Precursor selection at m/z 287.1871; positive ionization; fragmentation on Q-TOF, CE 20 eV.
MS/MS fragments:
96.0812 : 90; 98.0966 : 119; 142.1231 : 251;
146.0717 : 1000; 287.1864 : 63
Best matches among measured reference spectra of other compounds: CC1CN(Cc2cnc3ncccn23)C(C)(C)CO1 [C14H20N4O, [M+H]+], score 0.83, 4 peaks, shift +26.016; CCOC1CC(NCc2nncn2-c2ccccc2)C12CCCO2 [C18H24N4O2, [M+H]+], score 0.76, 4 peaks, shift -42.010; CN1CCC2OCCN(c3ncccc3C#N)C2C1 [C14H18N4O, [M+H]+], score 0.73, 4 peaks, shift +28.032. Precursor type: [M+H]+. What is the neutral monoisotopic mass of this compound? 286.1794. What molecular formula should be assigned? C16H22N4O. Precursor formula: C16H23N4O+. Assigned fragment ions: 146.0717 C8H8N3+, 142.1231 C8H16NO+, 98.0966 C6H12N+, 96.0812 C6H10N+. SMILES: CCOC1CC(CNCc2nncn2-c2ccccc2)C1. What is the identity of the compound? [(3-ethoxycyclobutyl)methyl][(4-phenyl-4H-1,2,4-triazol-3-yl)methyl]amine.
